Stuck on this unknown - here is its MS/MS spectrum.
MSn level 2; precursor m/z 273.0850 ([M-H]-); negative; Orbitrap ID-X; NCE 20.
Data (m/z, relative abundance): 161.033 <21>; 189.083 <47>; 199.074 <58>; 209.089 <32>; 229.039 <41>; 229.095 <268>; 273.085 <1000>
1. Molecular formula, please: C12H13F3N2O2
2. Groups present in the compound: carboxylic acid, pyridine, piperidine, trifluoromethyl
3. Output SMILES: O=C(O)C1CCN(c2ccc(C(F)(F)F)cn2)CC1
